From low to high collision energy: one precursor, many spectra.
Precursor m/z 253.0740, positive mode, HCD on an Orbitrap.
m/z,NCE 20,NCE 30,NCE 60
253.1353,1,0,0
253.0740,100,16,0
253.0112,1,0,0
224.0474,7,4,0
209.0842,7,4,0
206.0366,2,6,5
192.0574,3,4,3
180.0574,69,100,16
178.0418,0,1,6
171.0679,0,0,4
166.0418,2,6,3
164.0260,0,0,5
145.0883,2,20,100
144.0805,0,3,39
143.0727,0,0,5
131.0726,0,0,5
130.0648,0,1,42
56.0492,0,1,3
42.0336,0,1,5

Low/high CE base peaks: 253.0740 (C12H14ClN2O2+) / 145.0883 (C10H11N+).
adduct	[M+H]+
fragments	180.0574 C10H11ClN+, 145.0883 C10H11N+, 144.0805 C10H10N+, 130.0648 C9H8N+
formula	C12H13ClN2O2
smiles	c12ccc(Cl)cc1C1(CCNCC1)OC(=O)N2
